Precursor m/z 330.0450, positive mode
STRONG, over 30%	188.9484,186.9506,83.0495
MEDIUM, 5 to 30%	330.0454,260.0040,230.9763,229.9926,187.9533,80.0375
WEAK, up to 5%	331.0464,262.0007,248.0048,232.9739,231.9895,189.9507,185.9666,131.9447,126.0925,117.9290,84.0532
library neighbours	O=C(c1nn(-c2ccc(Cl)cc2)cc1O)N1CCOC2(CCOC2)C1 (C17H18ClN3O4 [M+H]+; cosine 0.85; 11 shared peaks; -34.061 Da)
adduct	[M+H]+
formula	C12H16BrN3O3
fragments	260.0040 C8H11BrN3O2+; 230.9763 C7H8BrN2O2+; 229.9926 C7H9BrN3O+; 186.9506 C5H4BrN2O+; 83.0495 C5H7O+; 80.0375 C4H4N2+
smiles	Cn1cc(Br)c(C(=O)N2CCOC3(CCOC3)C2)n1
instrument	Bruker timsTOF Pro 2
collision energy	stepped 20/40/60 eV
ccs	161.1
